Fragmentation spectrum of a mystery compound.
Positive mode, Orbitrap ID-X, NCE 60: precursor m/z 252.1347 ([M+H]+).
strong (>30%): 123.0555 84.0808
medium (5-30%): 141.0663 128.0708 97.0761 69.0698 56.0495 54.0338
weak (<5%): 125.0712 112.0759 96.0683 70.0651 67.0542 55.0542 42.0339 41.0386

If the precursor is [M+H]+, then M = 252.1347 - 1.0073 = 251.1274 Da.
Of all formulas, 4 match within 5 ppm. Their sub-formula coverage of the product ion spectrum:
C12H17N3O3 +1.7 ppm, 100%
C10H19F2N3S +2.6 ppm, 54%
C9H18FN3O4 -2.8 ppm, 59%
C10H22NO4P -4.9 ppm, 52%
The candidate C12H17N3O3 wins on explained fragment intensity; error +1.7 ppm, RDBE 6.
Observed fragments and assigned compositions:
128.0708 C6H10NO2+, loss of C6H8N2O
123.0555 C6H7N2O+, loss of C6H11NO2
97.0761 C5H9N2+, loss of C7H9NO3
84.0808 C5H10N+, loss of C7H8N2O3; tetrahydropyridinium (piperidine type)
69.0698 C5H9+, loss of C7H9N3O3
56.0495 C3H6N+, loss of C9H12N2O3
54.0338 C3H4N+, loss of C9H14N2O3
Observed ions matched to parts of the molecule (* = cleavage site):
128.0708 *N1CCCCC1C(=O)O
123.0555 *C(=O)c1cc(C)nn1C
97.0761 *c1cc(C)nn1C
84.0808 *C1CCCCN1*
Answer: C12H17N3O3, C(=O)(O)C1CCCCN1C(=O)c1cc(C)nn1C
